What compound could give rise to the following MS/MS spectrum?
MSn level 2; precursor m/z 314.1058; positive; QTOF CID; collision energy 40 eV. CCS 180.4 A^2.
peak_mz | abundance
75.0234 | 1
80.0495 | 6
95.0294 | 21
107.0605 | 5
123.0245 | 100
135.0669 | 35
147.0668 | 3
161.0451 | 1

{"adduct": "[M+H]+", "formula": "C15H12FN5O2", "smiles": "O=C(CNC(=O)c1cccc(F)c1)Nc1ccc2[nH]nnc2c1"}
